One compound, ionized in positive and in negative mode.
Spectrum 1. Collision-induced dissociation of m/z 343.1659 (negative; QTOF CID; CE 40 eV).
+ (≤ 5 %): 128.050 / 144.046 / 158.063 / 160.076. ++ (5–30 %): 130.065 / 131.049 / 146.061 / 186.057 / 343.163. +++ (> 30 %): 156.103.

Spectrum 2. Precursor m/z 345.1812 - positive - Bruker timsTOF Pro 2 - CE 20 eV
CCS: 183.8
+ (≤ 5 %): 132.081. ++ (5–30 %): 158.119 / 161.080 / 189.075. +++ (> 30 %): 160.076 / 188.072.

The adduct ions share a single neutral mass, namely 344.1732 from 343.1659 as [M-H]-, 344.1739 from 345.1812 as [M+H]+.
Formula	C19H24N2O4
Fragments	from the [M+H]+ precursor, 188.072 C11H10NO2+; 160.076 C10H10NO+; 158.119 C8H16NO2+; 132.081 C9H10N+
Smiles	O=C(O)CCC1CCN(C(=O)CN2C(=O)CCc3ccccc32)CC1
